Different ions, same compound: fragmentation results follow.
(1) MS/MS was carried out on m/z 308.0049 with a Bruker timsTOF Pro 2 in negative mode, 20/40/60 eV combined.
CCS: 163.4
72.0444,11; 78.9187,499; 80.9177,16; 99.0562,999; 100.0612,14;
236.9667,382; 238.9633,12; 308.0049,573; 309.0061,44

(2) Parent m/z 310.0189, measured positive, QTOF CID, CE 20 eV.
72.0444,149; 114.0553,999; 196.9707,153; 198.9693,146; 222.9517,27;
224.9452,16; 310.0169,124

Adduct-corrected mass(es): 309.0122 from 308.0049 as [M-H]-; 309.0116 from 310.0189 as [M+H]+.
Based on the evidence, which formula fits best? C12H12BrN3O2
Assign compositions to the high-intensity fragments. from the [M+H]+ precursor, 196.9707 C7H6BrN2+; 72.0444 C3H6NO+
Suggested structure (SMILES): CCNC(=O)Cc1nc(-c2cccc(Br)c2)no1
